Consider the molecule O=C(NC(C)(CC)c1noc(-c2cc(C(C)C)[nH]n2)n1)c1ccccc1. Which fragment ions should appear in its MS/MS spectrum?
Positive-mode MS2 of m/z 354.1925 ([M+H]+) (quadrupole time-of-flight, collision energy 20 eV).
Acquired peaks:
STRONG [> 30 %] | 137.072 154.098 201.103 208.146
MEDIUM [5–30 %] | 105.034 354.193
WEAK [≤ 5 %] | 72.081
CCS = 190.7
